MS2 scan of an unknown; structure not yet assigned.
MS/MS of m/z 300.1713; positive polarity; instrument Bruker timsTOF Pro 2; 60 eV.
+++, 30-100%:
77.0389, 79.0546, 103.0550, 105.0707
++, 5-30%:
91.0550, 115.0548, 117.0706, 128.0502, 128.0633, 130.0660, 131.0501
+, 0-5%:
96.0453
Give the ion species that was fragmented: [M+H]+
Neutral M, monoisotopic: 299.1634
Major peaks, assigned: 105.0707 C8H9+; 103.0550 C8H7+; 77.0389 C6H5+
Determine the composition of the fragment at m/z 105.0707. C8H9+
Proposed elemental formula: C17H21N3O2
Functional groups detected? urea, benzene ring
Predicted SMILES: C=CCN(CCc1ccccc1)C(=O)NCc1cc(C)on1
